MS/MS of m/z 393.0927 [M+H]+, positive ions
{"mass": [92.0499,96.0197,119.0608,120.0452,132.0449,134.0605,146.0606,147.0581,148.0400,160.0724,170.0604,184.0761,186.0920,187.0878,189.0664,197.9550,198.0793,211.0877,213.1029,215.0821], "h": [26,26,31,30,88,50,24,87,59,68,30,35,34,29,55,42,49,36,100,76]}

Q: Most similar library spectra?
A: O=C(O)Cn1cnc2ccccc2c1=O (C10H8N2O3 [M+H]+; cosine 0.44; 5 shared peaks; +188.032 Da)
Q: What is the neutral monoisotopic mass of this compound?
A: 392.0848
Q: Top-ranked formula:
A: C17H21BrN4O2
Q: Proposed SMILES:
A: CC1(C)CN(C(=O)c2cn(C(C)(C)C)nn2)c2ccc(Br)cc2O1
Q: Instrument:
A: Bruker timsTOF Pro 2
Q: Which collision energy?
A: 60 eV
Q: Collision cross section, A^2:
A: 183.4
